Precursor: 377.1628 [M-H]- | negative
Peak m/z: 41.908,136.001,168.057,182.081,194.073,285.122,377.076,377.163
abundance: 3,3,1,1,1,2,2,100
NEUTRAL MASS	378.1703
FORMULA	C18H23FN4O4
SMILES	c1(C(=O)N2CCN(c3nc(C)c(F)c(=O)[nH]3)CC2)ccc(COC(C)C)o1
INSTRUMENT	Orbitrap ID-X
COLLISION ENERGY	NCE 20
